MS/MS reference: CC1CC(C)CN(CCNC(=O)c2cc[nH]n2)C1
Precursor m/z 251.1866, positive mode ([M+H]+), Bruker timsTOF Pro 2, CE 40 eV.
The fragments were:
ABUNDANT, 30-100%	138.0671 [C6H8N3O+] / 94.0408 [C4H4N3+] / 95.0254 [C4H3N2O+]
LESS ABUNDANT, 5-30%	140.1442 [C9H18N+]
LOW ABUNDANCE, 0-5%	114.1285 [C7H16N+]
Collision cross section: 159.0
